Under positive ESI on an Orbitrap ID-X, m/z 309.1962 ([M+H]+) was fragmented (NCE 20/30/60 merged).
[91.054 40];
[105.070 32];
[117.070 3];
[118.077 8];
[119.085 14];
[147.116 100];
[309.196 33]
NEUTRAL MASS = 308.1889
CANDIDATE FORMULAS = C20H24N2O (+0.2 ppm), C12H26ClFN6 (-0.7 ppm), C10H22F2N8O (+1.5 ppm), C12H28N4O3S (+2.3 ppm), C15H24F4N2 (+4.4 ppm); 6 CHNOPSFCl formulas within 5 ppm
FORMULA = C20H24N2O
FRAGMENTS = 147.116 C11H15+; 119.085 C9H11+; 118.077 C9H10+; 105.070 C8H9+; 91.054 C7H7+
DIAGNOSTIC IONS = 91.054 = benzyl/tropylium
SMILES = CCC(C)c1ccc(Cn2c(C(C)O)nc3ccccc32)cc1
